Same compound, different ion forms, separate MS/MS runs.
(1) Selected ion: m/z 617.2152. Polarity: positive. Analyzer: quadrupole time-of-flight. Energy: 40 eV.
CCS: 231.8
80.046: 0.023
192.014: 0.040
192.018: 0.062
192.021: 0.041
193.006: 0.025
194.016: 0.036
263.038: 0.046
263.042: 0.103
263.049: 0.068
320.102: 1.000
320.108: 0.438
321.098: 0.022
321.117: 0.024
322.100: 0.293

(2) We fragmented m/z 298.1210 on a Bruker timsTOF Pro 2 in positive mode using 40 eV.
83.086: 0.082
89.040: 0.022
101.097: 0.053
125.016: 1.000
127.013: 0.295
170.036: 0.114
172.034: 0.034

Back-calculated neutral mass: 297.1130 from 617.2152 as [2M+Na]+, 297.1137 from 298.1210 as [M+H]+.
1. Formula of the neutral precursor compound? C15H20ClNO3
2. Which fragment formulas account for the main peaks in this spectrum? from the [M+H]+ precursor, 170.036 C8H9ClNO+, 125.016 C7H6Cl+, 101.097 C6H13O+, 83.086 C6H11+
3. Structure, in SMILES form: CC(C)(NC(=O)Cc1cccc(Cl)c1)C(C)(C)C(=O)O
